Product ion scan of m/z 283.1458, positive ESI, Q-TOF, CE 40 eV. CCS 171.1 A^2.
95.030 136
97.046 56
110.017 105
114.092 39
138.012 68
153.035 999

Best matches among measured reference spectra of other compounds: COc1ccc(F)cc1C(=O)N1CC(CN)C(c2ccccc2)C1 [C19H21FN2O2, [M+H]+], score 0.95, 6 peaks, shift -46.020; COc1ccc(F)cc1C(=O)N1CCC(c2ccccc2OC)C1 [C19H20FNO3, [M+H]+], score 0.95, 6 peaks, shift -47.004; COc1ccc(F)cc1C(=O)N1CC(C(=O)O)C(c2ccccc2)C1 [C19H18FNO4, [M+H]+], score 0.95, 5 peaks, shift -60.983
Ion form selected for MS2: [M+H]+
Possible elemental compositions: C14H19FN2O3 (+2.0 ppm), C11H20F2N2O4 (-2.1 ppm), C11H24Cl2N4 (+2.6 ppm); 24 CHNOPSFCl formulas within 10 ppm
What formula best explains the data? C14H19FN2O3
Determine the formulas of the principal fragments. 153.035 C8H6FO2+, 138.012 C7H3FO2+, 110.017 C6H3FO+, 97.046 C6H6F+, 95.030 C6H4F+
Identify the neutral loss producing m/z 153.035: C6H14N2O
Translate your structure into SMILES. COc1ccc(F)cc1C(=O)NCC1CN(C)CCO1
